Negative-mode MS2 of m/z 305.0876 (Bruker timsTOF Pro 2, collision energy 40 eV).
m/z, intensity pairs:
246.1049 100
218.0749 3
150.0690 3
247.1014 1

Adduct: [M-H]-
Candidate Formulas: C14H15FN4OS (-0.6 ppm), C8H15ClN8O3 (-2.2 ppm), C11H16F2N4O2S (-4.3 ppm), C19H12F2N2 (-6.5 ppm), C7H20FN4O4PS (+7.1 ppm); 50 CHNOPSFCl formulas within 10 ppm
Formula: C14H15FN4OS
Smiles: O=C(CN1CCCC1c1cccc(F)c1)Nc1nncs1
